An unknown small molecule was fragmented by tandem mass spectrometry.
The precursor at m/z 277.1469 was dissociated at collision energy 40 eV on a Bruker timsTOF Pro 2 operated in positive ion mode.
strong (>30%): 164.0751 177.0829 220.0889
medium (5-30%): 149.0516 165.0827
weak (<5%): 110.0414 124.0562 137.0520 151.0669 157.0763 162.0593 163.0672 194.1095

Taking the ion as [M+H]+, the neutral mass is 277.1469 - 1.0073 = 276.1396 Da.
Within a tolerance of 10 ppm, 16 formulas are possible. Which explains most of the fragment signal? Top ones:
C6H19ClF2N8 +2.5 ppm, 22%
C14H17FN4O +3.6 ppm, 98%
C7H14F2N10 +9.1 ppm, 78%
Selected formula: C14H17FN4O (error +3.6 ppm, RDBE 8).
How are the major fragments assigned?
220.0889 C11H11FN3O+, loss of C3H7N
177.0829 C10H10FN2+, loss of C4H8N2O
165.0827 C9H10FN2+, loss of C5H8N2O
164.0751 C9H9FN2+, loss of C5H9N2O
163.0672 C9H8FN2+, loss of C5H10N2O
149.0516 C8H6FN2+, loss of C6H12N2O
Substructures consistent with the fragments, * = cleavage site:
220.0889 *C(=O)NCCc1nc2c(F)cccc2n1C
177.0829 *CCc1nc2c(F)cccc2n1C
165.0827 *Cc1nc2c(F)cccc2n1C
164.0751 *Cc1nc2c(F)cccc2n1C
Verdict: Cn1c(CCNC(=O)NC2CC2)nc2c(F)cccc21 (formula C14H17FN4O).
